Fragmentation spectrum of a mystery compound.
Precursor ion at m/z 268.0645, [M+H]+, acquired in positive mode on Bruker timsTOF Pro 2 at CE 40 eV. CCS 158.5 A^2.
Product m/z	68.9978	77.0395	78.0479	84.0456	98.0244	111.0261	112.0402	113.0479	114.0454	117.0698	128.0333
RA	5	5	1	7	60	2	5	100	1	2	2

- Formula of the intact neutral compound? C12H13NO4S
- Substructure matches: methoxy; benzene ring
- Deduced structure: COc1cc(CS(=O)(=O)c2ccccc2C)on1
